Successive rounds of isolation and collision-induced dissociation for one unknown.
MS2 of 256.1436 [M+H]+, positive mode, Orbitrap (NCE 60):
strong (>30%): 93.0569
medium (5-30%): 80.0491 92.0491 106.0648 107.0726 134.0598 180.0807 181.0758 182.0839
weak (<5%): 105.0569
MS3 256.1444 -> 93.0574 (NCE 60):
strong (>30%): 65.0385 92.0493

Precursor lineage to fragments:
C15H18N3O+ -(C9H11N2O)-> C6H7N+
- What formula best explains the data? C15H17N3O
- Give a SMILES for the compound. c1(C)ccc(C(=O)NC)cc1NCc1ccncc1
- Can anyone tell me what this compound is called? N,4-dimethyl-3-{[(pyridin-4-yl)methyl]amino}benzamide
